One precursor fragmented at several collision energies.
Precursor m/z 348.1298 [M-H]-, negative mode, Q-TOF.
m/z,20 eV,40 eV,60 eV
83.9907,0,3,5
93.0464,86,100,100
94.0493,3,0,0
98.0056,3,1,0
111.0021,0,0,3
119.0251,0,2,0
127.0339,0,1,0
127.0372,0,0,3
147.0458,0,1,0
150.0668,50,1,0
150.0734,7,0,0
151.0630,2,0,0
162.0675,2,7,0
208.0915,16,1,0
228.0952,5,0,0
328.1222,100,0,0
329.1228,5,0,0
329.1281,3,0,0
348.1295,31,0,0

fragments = 328.1222 C16H18N5OS-, 208.0915 C10H14N3S-, 150.0668 C7H8N3O-
formula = C16H20FN5OS
smiles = C1C(F)CC(CN(C)C(=O)Nc2cccnc2)N1Cc1nccs1
